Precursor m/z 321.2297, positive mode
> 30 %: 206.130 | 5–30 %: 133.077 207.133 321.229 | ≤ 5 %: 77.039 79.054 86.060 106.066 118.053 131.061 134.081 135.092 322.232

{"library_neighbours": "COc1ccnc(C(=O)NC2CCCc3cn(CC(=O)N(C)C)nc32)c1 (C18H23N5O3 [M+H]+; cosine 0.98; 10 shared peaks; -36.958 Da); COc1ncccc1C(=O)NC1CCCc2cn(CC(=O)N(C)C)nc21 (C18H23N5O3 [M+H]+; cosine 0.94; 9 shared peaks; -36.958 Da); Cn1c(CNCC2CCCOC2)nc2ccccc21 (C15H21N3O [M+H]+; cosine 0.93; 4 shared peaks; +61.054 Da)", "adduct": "[M+H]+", "candidate_formulas": "C17H28N4O2 (+3.7 ppm), C17H36OS2 (+5.2 ppm), C22H28N2 (-8.8 ppm); 12 CHNOPSFCl formulas within 10 ppm", "formula": "C17H28N4O2", "fragments": "206.130 C11H16N3O+; 133.077 C8H9N2+; 106.066 C7H8N+", "smiles": "CC(C)CCC(=O)NC1CCCc2cn(CC(=O)N(C)C)nc21", "instrument": "Bruker timsTOF Pro 2", "collision_energy": "stepped 20/40/60 eV"}
